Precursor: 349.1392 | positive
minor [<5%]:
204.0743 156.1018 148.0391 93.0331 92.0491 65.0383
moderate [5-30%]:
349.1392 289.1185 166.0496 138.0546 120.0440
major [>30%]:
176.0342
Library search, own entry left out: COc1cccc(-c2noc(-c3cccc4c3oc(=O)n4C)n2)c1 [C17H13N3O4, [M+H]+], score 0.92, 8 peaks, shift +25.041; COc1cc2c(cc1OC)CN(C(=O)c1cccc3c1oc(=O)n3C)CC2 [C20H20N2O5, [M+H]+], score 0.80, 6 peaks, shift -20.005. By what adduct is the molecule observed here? [M+H]+. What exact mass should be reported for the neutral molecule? 348.1321. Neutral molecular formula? C17H20N2O6. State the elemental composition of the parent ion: C17H21N2O6+. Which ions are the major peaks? 176.0342 C9H6NO3+; 138.0546 C7H8NO2+; 120.0440 C7H6NO+. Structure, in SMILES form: COC(=O)C(O)C1CCN(C(=O)c2cccc3c2oc(=O)n3C)CC1. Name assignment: methyl 2-hydroxy-2-[1-(3-methyl-2-oxo-2,3-dihydro-1,3-benzoxazole-7-carbonyl)piperidin-4-yl]acetate. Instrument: Orbitrap ID-X. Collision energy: stepped or merged NCE 20/30/60.
